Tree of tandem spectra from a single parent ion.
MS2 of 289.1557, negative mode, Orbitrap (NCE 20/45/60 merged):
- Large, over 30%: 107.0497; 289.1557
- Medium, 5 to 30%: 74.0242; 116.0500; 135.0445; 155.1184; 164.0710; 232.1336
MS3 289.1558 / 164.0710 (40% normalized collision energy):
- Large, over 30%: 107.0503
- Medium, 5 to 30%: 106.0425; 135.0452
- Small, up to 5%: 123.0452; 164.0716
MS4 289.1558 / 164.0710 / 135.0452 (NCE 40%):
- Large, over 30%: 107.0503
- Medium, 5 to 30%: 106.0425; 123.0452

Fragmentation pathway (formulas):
C16H21N2O3-, minus C7H11NO gives C9H10NO2-, minus CH3N gives C8H7O2-
Adduct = [M-H]-
Formula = C16H22N2O3
Smiles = Cc1ccc(O)c(C(=O)NCC(=O)NC2CCCCC2)c1
